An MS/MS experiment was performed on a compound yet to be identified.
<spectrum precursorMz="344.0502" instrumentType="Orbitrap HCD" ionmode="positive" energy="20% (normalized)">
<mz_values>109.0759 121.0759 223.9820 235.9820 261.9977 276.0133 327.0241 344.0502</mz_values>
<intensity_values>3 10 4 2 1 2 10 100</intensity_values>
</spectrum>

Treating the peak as [M+H]+ leaves a neutral of 344.0502 - 1.0073 = 343.0429 Da.
The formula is C15H14BrN5 (-1.0 ppm, RDBE 11).
Proposed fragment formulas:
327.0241 C15H12BrN4+, loss of ammonia (H3N)
223.9820 C8H7BrN3+, loss of C7H8N2
121.0759 C7H9N2+, loss of C8H6BrN3
Note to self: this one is c1(Br)ccc2ncnc(N3CC(Cn4ccnc4)C3)c2c1, C15H14BrN5.
